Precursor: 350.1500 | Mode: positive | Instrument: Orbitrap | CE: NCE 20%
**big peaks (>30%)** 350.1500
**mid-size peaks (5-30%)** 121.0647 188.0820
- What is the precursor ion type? [M+H]+
- What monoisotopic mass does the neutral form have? 349.1426
- Formula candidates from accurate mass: C11H21FN7O3P (-0.1 ppm), C20H19N3O3 (+0.2 ppm), C8H19F4N9S (+2.0 ppm); 29 CHNOPSFCl formulas within 5 ppm
- Write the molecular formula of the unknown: C20H19N3O3
- functional_groups: amide, phenol, methoxy, benzene ring, pyrimidine
- Proposed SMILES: COc1ccccc1CCC(=O)Nc1cnc(-c2cccc(O)c2)nc1
